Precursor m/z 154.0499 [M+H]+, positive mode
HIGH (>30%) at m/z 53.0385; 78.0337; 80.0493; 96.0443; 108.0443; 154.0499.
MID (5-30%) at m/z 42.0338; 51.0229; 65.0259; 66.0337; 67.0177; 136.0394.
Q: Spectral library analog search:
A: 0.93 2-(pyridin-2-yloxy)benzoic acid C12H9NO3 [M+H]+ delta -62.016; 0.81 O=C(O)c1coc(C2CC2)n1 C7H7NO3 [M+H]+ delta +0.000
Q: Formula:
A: C7H7NO3
Q: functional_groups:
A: carboxylic acid, pyridine
Q: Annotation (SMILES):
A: Cn1cccc(C(=O)O)c1=O
Q: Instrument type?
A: Orbitrap ID-X
Q: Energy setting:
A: 60% (normalized)
